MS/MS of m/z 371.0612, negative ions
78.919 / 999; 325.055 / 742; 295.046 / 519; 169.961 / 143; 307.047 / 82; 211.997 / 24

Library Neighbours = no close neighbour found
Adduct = [M+HCOO]-
Neutral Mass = 326.0630
Formula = C14H19BrN2O2
Fragments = 325.055 C14H18BrN2O2-, 307.047 C14H16BrN2O-, 295.046 C13H16BrN2O-, 169.961 C6H5BrN-, 78.919 Br-
Groups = amide, aniline nitrogen, benzene ring, aryl bromide
Smiles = CC1OCCC1C(=O)NCCNc1cccc(Br)c1
Instrument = Bruker timsTOF Pro 2
Collision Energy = 40 eV
Ccs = 179.8
